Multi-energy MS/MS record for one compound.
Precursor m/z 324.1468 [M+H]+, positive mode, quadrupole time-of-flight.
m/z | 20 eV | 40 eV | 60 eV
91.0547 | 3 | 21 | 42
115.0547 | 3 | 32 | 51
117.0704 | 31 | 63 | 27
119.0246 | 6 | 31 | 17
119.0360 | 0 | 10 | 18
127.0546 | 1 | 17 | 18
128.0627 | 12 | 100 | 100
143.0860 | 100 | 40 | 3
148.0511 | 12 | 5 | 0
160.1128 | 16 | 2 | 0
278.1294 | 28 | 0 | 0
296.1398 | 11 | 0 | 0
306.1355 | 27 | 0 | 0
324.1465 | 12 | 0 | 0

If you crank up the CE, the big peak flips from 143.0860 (C11H11+) to 128.0627 (C10H8+).
Fragment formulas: 306.1355 C17H16N5O+, 160.1128 C11H14N+, 143.0860 C11H11+, 128.0627 C10H8+, 127.0546 C10H7+, 119.0360 C5H3N4+, 117.0704 C9H9+, 115.0547 C9H7+
Neutral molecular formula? C17H17N5O2
Q: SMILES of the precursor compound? O=C(NCC1CCC(c2ccccc2)O1)c1ccc2[nH]nnc2n1
Substance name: N-{[(2R,5S)-5-phenyloxolan-2-yl]methyl}-1H-[1,2,3]triazolo[4,5-b]pyridine-5-carboxamide
